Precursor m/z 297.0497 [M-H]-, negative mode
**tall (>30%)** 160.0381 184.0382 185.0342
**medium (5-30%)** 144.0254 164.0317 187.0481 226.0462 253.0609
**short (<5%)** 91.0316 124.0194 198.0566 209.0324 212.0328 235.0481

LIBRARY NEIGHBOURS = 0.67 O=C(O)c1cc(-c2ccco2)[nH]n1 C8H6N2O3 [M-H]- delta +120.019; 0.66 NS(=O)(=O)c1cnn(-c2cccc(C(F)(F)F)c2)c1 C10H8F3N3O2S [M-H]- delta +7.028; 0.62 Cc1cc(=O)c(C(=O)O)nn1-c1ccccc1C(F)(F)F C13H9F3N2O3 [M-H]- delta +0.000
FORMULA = C13H9F3N2O3
PRECURSOR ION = C13H8F3N2O3-
FRAGMENTS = 253.0609 C12H8F3N2O-, 235.0481 C12H6F3N2-, 209.0324 C10H4F3N2-
GROUPS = carboxylic acid, benzene ring, trifluoromethyl
SMILES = Cc1cc(=O)c(C(=O)O)nn1-c1cccc(C(F)(F)F)c1
NAME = 6-methyl-4-oxo-1-[3-(trifluoromethyl)phenyl]-1,4-dihydropyridazine-3-carboxylic acid
INSTRUMENT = Bruker timsTOF Pro 2
COLLISION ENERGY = 40 eV
CCS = 161.1
